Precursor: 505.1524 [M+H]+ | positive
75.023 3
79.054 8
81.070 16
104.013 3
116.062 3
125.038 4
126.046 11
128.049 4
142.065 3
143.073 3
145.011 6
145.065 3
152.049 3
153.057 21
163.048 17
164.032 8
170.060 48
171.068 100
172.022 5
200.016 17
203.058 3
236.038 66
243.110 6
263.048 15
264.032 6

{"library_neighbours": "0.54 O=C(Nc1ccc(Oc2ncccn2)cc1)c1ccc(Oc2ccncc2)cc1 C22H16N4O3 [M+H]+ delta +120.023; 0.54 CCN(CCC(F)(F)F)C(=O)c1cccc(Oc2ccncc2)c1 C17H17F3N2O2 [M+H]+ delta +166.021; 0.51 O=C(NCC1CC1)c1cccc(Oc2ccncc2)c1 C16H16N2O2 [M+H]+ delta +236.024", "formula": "C24H23F3N4O3S", "fragments": "200.016 C11H6NOS+; 163.048 C6H6F3N2+; 81.070 C6H9+", "groups": "amide, sulfone, benzene ring, pyridine, trifluoromethyl", "name": "CCR6 inhibitor 1", "smiles": "NC(=O)c1cc(-c2ccc(S(=O)(=O)C3CCC(Nc4ccc(C(F)(F)F)cn4)CC3)cc2)ccn1", "instrument": "Orbitrap ID-X, MSn scans merged into one pseudo-MS2", "collision_energy": "NCE 20/30/40/60 merged"}
